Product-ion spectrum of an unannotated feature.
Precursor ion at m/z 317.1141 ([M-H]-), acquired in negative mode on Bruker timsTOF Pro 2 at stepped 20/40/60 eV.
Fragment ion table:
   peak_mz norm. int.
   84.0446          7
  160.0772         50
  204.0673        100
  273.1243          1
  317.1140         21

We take [M-H]-, so the intact neutral weighs 317.1141 + 1.0073 = 318.1214 Da.
Accurate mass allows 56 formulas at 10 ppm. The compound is C16H18N2O5 (-0.6 ppm, 9 rings plus double bonds).
Major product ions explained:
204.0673 C11H10NO3-, loss of C5H7NO2
160.0772 C10H10NO-, loss of C6H7NO4
84.0446 C4H6NO-, loss of C12H11NO4
Possible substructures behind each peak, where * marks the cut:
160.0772 *c1cccc(N2CCCC2=O)c1
84.0446 *N1CCCC1=O
What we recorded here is 4-[3-(2-oxopyrrolidin-1-yl)benzoyl]morpholine-3-carboxylic acid, with formula C16H18N2O5 and SMILES O=C(O)C1COCCN1C(=O)c1cccc(N2CCCC2=O)c1.
